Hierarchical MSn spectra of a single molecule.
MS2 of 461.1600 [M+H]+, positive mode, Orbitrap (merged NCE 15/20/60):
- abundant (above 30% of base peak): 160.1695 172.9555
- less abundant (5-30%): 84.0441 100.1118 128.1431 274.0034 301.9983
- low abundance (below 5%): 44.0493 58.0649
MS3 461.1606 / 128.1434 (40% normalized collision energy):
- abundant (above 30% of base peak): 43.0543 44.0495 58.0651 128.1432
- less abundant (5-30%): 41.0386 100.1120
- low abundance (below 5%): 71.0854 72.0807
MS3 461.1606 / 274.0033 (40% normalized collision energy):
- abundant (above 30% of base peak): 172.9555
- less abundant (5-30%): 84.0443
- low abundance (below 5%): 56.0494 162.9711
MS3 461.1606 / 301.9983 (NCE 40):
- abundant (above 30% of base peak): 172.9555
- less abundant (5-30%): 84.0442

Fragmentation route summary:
C21H31Cl2N2O5+, minus C13H13Cl2NO5 gives C8H18N+
C21H31Cl2N2O5+, minus C10H21NO2 gives C11H10Cl2NO3+
C21H31Cl2N2O5+, minus C9H21NO gives C12H10Cl2NO4+
Based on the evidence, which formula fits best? C21H30Cl2N2O5
Based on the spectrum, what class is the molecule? Organic acids and derivatives > Carboxylic acids and derivatives > Amino acids, peptides, and analogues
Suggested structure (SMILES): CCCCCN(CCCOC)C(=O)C(CCC(=O)O)NC(=O)c1ccc(Cl)c(Cl)c1
Which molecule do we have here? Loxiglumide
